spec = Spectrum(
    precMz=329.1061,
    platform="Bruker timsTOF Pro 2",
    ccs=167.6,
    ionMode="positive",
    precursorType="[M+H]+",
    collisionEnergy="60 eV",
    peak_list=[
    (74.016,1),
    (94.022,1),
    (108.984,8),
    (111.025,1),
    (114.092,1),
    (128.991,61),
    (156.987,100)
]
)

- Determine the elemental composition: C15H18ClFN2O3
- Structural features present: amide; methoxy; benzene ring; pyrrolidine; aryl fluoride; aryl chloride
- Please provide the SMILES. c1(C(=O)N2CCCC2(COC)C(=O)NC)ccc(F)cc1Cl
